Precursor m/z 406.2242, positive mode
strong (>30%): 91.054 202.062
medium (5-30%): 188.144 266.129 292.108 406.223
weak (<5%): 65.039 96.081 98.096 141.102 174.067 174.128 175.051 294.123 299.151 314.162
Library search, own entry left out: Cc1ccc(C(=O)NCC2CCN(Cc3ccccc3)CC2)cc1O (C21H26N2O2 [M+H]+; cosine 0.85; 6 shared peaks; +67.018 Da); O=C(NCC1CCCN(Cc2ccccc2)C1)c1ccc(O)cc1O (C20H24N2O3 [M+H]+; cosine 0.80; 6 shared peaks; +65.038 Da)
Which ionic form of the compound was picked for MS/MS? [M+H]+
Possible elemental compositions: C12H32FN7O5S (-0.1 ppm), C23H27N5O2 (+1.1 ppm), C16H33F2NO8 (-1.2 ppm), C11H33ClN9O3P (+9.1 ppm); 65 CHNOPSFCl formulas within 10 ppm
Elemental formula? C23H27N5O2
Which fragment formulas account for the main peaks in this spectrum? 202.062 C10H8N3O2+, 188.144 C13H18N+, 91.054 C7H7+
The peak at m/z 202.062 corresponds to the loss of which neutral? C13H20N2
Diagnostic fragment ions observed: 91.054 = benzyl/tropylium
Contained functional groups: amide; tertiary amine; benzene ring; pyridine; piperidine; pyrazole
Connectivity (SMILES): n1cc(-n2cc(C(=O)NCC3CCCCN3Cc3ccccc3)ccc2=O)cn1C
Instrument: Bruker timsTOF Pro 2
Collision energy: 40 eV
Collision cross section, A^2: 204.2
